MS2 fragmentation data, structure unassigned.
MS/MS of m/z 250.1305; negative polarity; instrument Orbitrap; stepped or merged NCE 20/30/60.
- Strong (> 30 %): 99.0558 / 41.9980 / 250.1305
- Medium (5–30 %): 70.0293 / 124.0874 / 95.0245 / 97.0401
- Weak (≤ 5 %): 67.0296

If [M-H]- is correct, the neutral compound is 250.1305 + 1.0073 = 251.1378 Da.
My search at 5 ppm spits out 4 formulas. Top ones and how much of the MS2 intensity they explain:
C11H25NOS2 +0.1 ppm, 35%
C6H18ClN9 +1.6 ppm, 10%
C11H17N5O2 -1.8 ppm, 100%
C10H21NO6 +3.5 ppm, 35%
Unlike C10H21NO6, C11H17N5O2 can explain m/z 99.0558, namely as C4H7N2O-.
Selected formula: C11H17N5O2 (error -1.8 ppm, RDBE 6).
Diagnostic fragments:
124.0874 C6H10N3-, loss of C5H6N2O2
99.0558 C4H7N2O-, loss of C7H9N3O
97.0401 C4H5N2O-, loss of C7H11N3O
95.0245 C4H3N2O-, loss of C7H13N3O
70.0293 C3H4NO-, loss of C8H12N4O
67.0296 C3H3N2-, loss of C8H13N3O2
41.9980 CNO-, loss of C10H16N4O; cyanate
Substructures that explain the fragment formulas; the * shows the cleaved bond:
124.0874 *Nc1cn(C)nc1CC
99.0558 *N1CCNC(=O)C1
97.0401 *N1CCNC(=O)C1
We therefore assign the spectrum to CCc1nn(C)cc1NC(=O)N1CCNC(=O)C1, a compound of formula C11H17N5O2.
